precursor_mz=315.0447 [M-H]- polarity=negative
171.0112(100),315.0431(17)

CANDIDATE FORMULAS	C15H12N2O4S (+0.6 ppm), C18H9ClN4 (+1.3 ppm), C7H12Cl2F2N8 (-3.3 ppm); 43 CHNOPSFCl formulas within 5 ppm
FORMULA	C15H12N2O4S
SMILES	Cc1ccc(S(=O)(=O)Nc2nc3ccccc3c(=O)o2)cc1
NAME	4-methyl-N-(4-oxo-4H-3,1-benzoxazin-2-yl)benzenesulfonamide
INSTRUMENT	Orbitrap ID-X
COLLISION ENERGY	20% (normalized)
